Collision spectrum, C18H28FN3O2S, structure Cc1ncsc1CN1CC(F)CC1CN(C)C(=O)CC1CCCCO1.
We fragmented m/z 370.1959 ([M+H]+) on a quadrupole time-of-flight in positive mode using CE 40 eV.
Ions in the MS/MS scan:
<ms2>
<Peak MZ="112.022" rel_int="100"/>
<Peak MZ="228.140" rel_int="10" assignment="C12H19FNO2+"/>
<Peak MZ="259.182" rel_int="6" assignment="C13H24FN2O2+"/>
<Peak MZ="102.072" rel_int="6" assignment="C5H9FN+"/>
<Peak MZ="85.011" rel_int="5"/>
<Peak MZ="85.066" rel_int="5" assignment="C5H9O+"/>
<Peak MZ="213.086" rel_int="4" assignment="C10H14FN2S+"/>
<Peak MZ="144.082" rel_int="4" assignment="C7H11FNO+"/>
<Peak MZ="133.114" rel_int="3" assignment="C6H14FN2+"/>
</ms2>
